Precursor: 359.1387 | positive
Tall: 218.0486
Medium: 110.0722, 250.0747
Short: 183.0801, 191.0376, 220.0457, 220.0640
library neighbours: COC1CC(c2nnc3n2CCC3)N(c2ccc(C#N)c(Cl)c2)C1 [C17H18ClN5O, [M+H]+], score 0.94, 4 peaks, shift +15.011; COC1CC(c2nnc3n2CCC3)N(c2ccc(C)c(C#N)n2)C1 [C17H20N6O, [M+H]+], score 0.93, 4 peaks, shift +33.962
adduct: [M+H]+
formula: C17H19ClN6O
smiles: COC1CC(c2nnc3n2CCC3)N(c2ncc(Cl)c(C)c2C#N)C1
instrument: Bruker timsTOF Pro 2
collision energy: 40 eV
ccs: 184.7
